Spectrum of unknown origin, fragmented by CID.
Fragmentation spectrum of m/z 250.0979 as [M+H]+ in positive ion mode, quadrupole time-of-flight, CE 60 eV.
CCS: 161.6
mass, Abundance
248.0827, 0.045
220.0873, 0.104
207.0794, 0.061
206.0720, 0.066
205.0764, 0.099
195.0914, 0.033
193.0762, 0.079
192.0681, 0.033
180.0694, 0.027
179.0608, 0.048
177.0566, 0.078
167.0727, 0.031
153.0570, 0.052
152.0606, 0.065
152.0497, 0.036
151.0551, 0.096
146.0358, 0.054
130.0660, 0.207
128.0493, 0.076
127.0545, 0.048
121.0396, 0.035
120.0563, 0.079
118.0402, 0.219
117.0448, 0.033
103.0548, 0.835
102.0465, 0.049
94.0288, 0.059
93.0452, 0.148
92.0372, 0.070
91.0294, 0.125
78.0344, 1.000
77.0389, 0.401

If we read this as [M+H]+, the neutral should be 250.0979 - 1.0073 = 249.0906 Da.
Only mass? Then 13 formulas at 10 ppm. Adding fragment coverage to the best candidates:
C15H11N3O +1.7 ppm, 100%
C12H12FN3O2 -2.9 ppm, 96%
C13H16NO2P -5.0 ppm, 89%
C8H8FN9 +7.8 ppm, 93%
Most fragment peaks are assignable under C15H11N3O, so it is kept (+1.7 ppm, RDBE 12).
Main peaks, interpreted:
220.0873 C14H10N3+, loss of formaldehyde (CH2O)
146.0358 C7H4N3O+, loss of C8H8
120.0563 C6H6N3+, loss of C9H6O
118.0402 C6H4N3+, loss of C9H8O
103.0548 C8H7+, loss of C7H5N3O
102.0465 C8H6+, loss of C7H6N3O
77.0389 C6H5+, loss of C9H7N3O; phenyl
Proposed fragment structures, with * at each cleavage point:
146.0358 *c1nc2cnccc2c(=O)[nH]1
103.0548 *C=Cc1ccccc1
102.0465 *C=Cc1ccccc1
77.0389 *c1ccccc1
Note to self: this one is O=c1[nH]c(C=Cc2ccccc2)nc2cnccc12, C15H11N3O.
